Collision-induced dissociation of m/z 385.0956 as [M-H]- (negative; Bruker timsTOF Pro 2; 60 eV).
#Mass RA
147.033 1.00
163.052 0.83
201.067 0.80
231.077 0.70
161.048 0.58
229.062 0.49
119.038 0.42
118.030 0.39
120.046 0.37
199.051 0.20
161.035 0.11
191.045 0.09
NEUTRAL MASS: 386.1033
PRECURSOR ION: C20H18ClN2O4-
FRAGMENTS: 231.077 C12H11N2O3-; 229.062 C12H9N2O3-; 201.067 C11H9N2O2-; 163.052 C8H7N2O2-; 118.030 C7H4NO-
FORMULA: C20H19ClN2O4
RDBE: 12
GROUPS: amide; lactam; benzene ring; aryl chloride
NAME: N-{3-[(4-chlorophenyl)methyl]oxolan-3-yl}-3-oxo-3,4-dihydro-2H-1,4-benzoxazine-7-carboxamide
SMILES: O=C1COc2cc(C(=O)NC3(Cc4ccc(Cl)cc4)CCOC3)ccc2N1
